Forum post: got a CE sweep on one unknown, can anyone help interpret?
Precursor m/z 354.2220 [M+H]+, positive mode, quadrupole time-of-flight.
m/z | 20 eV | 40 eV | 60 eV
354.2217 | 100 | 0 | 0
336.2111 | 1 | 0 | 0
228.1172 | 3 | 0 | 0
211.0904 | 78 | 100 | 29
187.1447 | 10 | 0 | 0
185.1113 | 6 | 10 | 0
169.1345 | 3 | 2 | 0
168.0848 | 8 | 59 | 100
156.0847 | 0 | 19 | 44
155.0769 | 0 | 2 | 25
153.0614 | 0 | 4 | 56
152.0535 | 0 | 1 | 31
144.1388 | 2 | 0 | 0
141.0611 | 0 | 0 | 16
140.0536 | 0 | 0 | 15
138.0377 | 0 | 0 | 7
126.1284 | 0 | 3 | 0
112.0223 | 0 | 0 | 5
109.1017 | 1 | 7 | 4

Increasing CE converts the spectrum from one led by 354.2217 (C18H32N3O2S+) to one led by 168.0848 (C9H14NS+).
formula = C18H31N3O2S
smiles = CC1(C)CC(NC(=O)NCCc2nc(C(C)(C)C)cs2)C(C)(C)O1
